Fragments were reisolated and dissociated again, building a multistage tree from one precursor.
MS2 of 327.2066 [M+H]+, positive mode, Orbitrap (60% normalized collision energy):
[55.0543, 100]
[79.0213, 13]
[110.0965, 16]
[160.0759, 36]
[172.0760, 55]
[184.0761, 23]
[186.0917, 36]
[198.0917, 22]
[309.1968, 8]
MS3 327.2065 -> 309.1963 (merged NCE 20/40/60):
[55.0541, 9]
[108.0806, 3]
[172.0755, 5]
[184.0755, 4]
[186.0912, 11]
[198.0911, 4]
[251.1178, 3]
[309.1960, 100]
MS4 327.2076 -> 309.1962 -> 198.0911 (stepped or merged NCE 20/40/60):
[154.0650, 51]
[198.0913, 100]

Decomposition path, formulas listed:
C20H27N2O2+ -(H2O)-> C20H25N2O+ -(C7H13N)-> C13H12NO+
1. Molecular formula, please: C20H26N2O2
2. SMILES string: OC(c1ccnc2ccc(OC)cc12)C1CC2CCN1CC2CC
